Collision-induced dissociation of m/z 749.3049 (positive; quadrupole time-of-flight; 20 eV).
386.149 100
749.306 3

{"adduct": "[2M+Na]+", "formula": "C21H21N3O3"}
